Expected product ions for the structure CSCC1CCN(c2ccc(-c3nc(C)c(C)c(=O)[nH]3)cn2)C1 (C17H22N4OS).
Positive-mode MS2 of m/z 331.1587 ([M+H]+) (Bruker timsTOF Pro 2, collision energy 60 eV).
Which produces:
98.0609:22 132.0573:19 144.0561:13 146.0734:13 158.0715:20[C9H8N3+] 172.0873:21[C10H10N3+] 186.1034:17 200.0823:100[C11H10N3O+] 202.0977:32[C11H12N3O+] 229.1088:63[C12H13N4O+] 241.1087:43[C13H13N4O+] 243.1246:31[C13H15N4O+] 253.1092:11[C14H13N4O+] 255.1246:20[C14H15N4O+] 267.1251:13[C15H15N4O+] 269.1402:18[C15H17N4O+]
